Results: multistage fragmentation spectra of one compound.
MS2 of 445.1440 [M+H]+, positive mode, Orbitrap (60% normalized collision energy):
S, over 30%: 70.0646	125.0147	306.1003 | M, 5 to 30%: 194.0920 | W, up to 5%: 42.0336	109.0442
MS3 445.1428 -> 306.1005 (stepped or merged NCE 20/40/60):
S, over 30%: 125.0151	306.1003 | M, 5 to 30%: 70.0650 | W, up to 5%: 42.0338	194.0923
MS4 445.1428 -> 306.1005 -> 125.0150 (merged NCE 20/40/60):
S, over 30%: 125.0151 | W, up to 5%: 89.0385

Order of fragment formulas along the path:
C22H23ClFN4O3+ -(C7H6FNO)-> C15H17ClN3O2+ -(C8H11N3O2)-> C7H6Cl+
{"formula": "C22H22ClFN4O3", "smiles": "O=C(CN1CCC2(CC1)NC(=O)N(Cc1ccc(Cl)cc1)C2=O)Nc1ccccc1F"}
